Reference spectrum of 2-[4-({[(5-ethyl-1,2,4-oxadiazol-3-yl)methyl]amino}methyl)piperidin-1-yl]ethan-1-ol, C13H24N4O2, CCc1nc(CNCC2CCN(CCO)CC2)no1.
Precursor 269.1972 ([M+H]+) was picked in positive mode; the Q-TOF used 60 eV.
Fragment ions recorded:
medium (5 to 30%): [80.0498 [C5H6N+], 88.0758 [C4H10NO+], 94.0654 [C6H8N+], 114.0918 [C6H12NO+], 140.1073 [C8H14NO+]]
tall (over 30%): [82.0655 [C5H8N+], 98.0968 [C6H12N+], 142.1230 [C8H16NO+]]
CCS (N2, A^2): 161.5
